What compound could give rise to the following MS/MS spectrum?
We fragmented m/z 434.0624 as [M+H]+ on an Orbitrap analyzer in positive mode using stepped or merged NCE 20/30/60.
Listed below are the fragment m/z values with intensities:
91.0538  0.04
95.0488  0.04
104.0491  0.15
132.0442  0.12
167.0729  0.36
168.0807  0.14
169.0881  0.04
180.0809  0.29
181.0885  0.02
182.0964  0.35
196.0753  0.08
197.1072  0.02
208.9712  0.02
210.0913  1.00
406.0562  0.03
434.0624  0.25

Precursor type [M+H]+; M(neutral) = 434.0624 - 1.0073 = 433.0551 Da.
Elemental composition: C21H16BrN5O, +3.0 ppm, RDBE 16.
Annotated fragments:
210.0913 C14H12NO+, loss of C7H5BrN4
182.0964 C13H12N+, loss of C8H5BrN4O
180.0809 C13H10N+, loss of C8H7BrN4O
167.0729 C12H9N+, loss of C9H8BrN4O
104.0491 C7H6N+, loss of C14H11BrN4O
Fragment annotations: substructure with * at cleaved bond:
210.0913 *CC(=O)N(c1ccccc1)c1ccccc1
167.0729 *N(c1ccccc1)c1ccccc1
Formula C21H16BrN5O - structure O=C(Cn1nnnc1-c1ccc(Br)cc1)N(c1ccccc1)c1ccccc1.
